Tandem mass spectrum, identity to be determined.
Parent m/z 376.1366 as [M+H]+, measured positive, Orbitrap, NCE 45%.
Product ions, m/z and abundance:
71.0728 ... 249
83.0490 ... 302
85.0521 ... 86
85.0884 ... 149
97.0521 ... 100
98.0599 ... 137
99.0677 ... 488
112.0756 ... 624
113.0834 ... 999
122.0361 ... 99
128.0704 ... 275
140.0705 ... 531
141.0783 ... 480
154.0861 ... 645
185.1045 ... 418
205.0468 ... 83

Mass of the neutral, [M+H]+ basis: 376.1366 - 1.0073 = 375.1293 Da
Formula: C17H20F3NO5, -0.1 ppm, RDBE 7 (one of 48 candidates at 5 ppm).
Major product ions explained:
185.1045 C9H15NO3+, loss of C8H6F3O2
154.0861 C8H12NO2+, loss of C9H9F3O3
141.0783 C7H11NO2+, loss of C10H10F3O3
140.0705 C7H10NO2+, loss of C10H11F3O3
128.0704 C6H10NO2+, loss of C11H11F3O3
113.0834 C6H11NO+, loss of C11H10F3O4
112.0756 C6H10NO+, loss of C11H11F3O4
99.0677 C5H9NO+, loss of C12H12F3O4
83.0490 C5H7O+, loss of C12H14F3NO4
Give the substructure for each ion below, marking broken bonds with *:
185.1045 *CC(=O)N1CCOCC12CCOC2
141.0783 *N1CCOCC12CCOC2
140.0705 *N1CCOCC12CCOC2
83.0490 *CC1(*)CCOC1
Structure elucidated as C1CC2(COCCN2C(=O)COc2ccccc2OCC(F)(F)F)CO1; its formula is C17H20F3NO5.
